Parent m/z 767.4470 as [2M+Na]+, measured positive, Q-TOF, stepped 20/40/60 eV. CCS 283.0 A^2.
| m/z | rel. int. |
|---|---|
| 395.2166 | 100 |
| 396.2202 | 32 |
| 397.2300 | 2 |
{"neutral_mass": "372.2274", "formula": "C19H28N6O2", "fragments": "395.2166 C19H28N6NaO2+"}
